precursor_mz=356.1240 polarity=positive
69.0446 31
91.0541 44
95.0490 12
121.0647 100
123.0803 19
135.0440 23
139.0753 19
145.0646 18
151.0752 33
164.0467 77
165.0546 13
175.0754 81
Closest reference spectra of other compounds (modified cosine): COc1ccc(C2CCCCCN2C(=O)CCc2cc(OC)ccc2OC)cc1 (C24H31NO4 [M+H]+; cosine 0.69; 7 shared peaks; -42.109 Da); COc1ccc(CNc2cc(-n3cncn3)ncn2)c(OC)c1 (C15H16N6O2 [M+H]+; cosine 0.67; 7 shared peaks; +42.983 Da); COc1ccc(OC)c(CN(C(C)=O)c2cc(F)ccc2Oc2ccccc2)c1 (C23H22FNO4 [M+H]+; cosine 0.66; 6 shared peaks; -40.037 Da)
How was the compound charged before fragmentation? [M+H]+
Anyone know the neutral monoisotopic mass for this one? 355.1168
What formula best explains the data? C18H17N3O5
Can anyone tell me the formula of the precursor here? C18H18N3O5+
Neutral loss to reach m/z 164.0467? C9H10N3O2
What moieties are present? ketone; methoxy; benzene ring; pyridine
Tentative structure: COc1ccc(OC)c(C(=O)Cn2cccc(-c3nc(C)no3)c2=O)c1
Instrument: Orbitrap ID-X
Which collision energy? 60% (normalized)
